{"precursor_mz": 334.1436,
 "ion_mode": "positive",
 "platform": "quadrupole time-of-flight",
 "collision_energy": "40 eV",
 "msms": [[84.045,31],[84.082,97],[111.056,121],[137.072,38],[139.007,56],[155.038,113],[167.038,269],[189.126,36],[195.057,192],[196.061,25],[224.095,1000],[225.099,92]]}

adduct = [M+H]+
formula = C16H20ClN5O
groups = phenol, tertiary amine, aniline nitrogen, pyridine, piperazine, pyrimidine, aryl chloride
name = 2-{1-[4-(3-chloropyridin-4-yl)piperazin-1-yl]ethyl}-6-methylpyrimidin-4-ol
smiles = Cc1cc(O)nc(C(C)N2CCN(c3ccncc3Cl)CC2)n1
